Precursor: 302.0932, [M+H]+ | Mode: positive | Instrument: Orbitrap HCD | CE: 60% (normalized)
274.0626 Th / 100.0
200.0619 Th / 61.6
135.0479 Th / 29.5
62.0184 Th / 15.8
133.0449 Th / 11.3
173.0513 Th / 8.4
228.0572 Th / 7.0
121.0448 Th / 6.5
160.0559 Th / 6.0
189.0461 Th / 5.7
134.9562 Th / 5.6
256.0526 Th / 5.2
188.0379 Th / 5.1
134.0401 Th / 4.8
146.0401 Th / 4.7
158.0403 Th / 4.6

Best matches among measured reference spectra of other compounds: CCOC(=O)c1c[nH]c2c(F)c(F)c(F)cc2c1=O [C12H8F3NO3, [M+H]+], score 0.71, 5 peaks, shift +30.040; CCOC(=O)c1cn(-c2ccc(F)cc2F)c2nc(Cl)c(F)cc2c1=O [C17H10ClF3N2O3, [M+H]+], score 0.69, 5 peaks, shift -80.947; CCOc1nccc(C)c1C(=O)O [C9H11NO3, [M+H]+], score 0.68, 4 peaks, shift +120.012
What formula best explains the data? C15H12FN3O3
NEUTRAL_LOSSES: C2H4 (ethylene) to 274.0626; C2H6O (ethanol) to 256.0526
Which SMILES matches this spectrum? CCOC(=O)c1cn2cc(-c3ccc(F)cc3)[nH]c(=O)c2n1
